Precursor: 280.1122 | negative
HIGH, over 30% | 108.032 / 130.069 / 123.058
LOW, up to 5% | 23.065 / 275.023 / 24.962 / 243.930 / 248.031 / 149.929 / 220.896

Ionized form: [M-H]-. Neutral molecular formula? C13H19N3O2S. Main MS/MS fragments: 130.069 C6H12NS-, 108.032 C5H4N2O-. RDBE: 6. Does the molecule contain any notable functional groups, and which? urea; thioether; pyridine. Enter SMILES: C1(C)(C)CN(C(=O)Nc2ccc(=O)n(C)c2)CCS1. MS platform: Bruker timsTOF Pro 2. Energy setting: 40 eV. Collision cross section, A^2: 188.4.
